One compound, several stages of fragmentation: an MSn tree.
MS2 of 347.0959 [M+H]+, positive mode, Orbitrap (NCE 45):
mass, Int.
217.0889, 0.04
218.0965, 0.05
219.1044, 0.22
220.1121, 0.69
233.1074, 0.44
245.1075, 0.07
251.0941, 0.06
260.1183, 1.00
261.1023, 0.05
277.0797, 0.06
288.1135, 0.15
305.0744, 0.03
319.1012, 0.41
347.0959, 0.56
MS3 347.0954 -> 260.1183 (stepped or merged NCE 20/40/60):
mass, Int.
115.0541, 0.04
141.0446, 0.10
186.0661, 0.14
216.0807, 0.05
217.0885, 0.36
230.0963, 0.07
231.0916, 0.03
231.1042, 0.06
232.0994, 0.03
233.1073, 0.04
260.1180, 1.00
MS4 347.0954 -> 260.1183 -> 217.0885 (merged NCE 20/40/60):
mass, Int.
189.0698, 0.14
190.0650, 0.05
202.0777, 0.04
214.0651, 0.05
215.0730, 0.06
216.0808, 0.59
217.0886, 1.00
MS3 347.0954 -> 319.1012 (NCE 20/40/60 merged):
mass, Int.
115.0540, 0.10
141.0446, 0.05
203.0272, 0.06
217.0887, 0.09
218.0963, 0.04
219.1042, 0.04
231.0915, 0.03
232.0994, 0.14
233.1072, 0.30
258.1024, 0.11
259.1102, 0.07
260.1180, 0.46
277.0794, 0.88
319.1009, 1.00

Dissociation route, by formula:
C19H15N4OS+ -(CO)-> C18H15N4S+
Q: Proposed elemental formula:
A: C19H14N4OS
Q: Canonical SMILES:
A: c1cccc(-c2cc(C(=O)Nc3nncs3)c3ccccc3n2)c1C
